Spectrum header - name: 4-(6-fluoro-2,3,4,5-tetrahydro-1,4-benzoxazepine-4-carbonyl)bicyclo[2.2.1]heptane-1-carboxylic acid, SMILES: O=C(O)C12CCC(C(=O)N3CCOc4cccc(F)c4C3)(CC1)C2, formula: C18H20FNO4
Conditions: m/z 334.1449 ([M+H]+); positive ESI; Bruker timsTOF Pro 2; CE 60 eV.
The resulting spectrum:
strong (>30%): 77.039 [C6H5+] 91.055 [C7H7+] 93.070 [C7H9+]
medium (5-30%): 95.086 [C7H11+] 111.081 [C7H11O+] 166.087
weak (<5%): 67.055 [C5H7+] 79.054 [C6H7+] 115.055 [C9H7+] 120.081 [C8H10N+] 123.060 [C8H8F+]
CCS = 174.3
